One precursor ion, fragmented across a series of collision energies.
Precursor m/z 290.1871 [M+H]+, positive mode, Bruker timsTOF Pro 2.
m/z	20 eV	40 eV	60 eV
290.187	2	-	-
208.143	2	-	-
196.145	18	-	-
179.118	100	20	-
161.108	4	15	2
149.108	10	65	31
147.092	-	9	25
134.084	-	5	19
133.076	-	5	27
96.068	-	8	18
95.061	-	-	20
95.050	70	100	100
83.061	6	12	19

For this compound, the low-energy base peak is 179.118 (C10H15N2O+) and the high-energy base peak is 95.050 (C6H7O+).
1. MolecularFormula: C16H23N3O2
2. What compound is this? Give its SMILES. O1CCC(C(NCc2ccc(C)o2)c2nccn2C)CC1
3. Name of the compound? [(1-methyl-1H-imidazol-2-yl)(oxan-4-yl)methyl][(5-methylfuran-2-yl)methyl]amine
